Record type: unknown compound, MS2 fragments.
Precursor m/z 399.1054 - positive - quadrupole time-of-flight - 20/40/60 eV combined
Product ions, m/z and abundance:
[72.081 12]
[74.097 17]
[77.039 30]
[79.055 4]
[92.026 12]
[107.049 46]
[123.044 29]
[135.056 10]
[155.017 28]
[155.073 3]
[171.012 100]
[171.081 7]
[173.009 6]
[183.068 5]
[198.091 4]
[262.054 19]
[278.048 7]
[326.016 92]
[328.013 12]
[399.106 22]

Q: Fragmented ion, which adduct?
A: [M+H]+
Q: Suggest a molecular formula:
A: C17H22N2O5S2
Q: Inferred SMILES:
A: CCN(CC)S(=O)(=O)c1ccc(NS(=O)(=O)c2ccc(OC)cc2)cc1
Q: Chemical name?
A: N,N-diethyl-4-(4-methoxybenzenesulfonamido)benzene-1-sulfonamide
